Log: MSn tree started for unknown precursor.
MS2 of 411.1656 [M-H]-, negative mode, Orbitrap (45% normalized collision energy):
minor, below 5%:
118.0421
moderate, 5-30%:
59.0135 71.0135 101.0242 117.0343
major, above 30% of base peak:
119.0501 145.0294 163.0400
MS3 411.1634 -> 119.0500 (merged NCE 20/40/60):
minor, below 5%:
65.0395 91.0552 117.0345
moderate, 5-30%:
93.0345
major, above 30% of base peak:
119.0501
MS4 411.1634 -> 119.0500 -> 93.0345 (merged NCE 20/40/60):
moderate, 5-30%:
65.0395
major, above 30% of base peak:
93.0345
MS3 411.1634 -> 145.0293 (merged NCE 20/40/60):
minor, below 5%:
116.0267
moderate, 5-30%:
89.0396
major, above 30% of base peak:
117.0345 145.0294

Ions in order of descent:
C20H27O9- -(C12H20O8)-> C8H7O- -(C2H2)-> C6H5O-
C20H27O9- -(C11H22O7)-> C9H5O2-
Question: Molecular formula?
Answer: C20H28O9
Question: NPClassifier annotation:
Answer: Shikimates and Phenylpropanoids; Phenylpropanoids (C6-C3)
Question: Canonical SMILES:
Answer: CC(CC(C)OC1OC(CO)C(O)C(O)C1O)OC(=O)C=Cc1ccc(O)cc1
